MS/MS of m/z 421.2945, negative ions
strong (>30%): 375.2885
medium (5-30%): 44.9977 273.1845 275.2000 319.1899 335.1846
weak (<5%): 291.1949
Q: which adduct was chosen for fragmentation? [M+HCOO]-
Neutral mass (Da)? 376.2977
Deduce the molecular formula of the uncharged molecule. C24H40O3
Which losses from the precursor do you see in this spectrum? CH2O2 (formic acid from the adduct) to 375.2885
NP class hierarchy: Terpenoids / Steroids / Cholane steroids
Annotated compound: Lithocholic acid
Structure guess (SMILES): C12CCC3CC(O)CCC3(C)C1CCC1(C)C(C(C)CCC(=O)O)CCC21
List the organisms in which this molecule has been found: Homo sapiens
MS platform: Orbitrap ID-X
Energy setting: 20% (normalized)
